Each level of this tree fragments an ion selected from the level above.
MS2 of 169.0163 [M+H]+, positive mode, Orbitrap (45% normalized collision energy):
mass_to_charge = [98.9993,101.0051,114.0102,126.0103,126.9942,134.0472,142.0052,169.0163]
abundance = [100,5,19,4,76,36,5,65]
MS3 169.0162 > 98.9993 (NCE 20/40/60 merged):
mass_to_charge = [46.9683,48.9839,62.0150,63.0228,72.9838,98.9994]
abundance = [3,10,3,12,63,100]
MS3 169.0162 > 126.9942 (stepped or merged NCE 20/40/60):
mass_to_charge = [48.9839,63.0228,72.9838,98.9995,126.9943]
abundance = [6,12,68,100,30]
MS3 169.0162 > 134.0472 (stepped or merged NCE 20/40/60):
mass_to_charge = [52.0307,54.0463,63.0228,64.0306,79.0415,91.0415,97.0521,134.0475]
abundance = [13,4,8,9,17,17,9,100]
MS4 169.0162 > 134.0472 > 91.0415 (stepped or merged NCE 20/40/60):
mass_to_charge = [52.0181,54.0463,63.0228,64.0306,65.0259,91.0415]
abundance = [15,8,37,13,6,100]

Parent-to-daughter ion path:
C7H6ClN2O+ -(CH2N2)-> C6H4ClO+
C7H6ClN2O+ -(Cl)-> C7H6N2O+ -(CHNO)-> C6H5N+
Formula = C7H5ClN2O
Smiles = Nc1nc2cc(Cl)ccc2o1
Name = Zoxazolamine
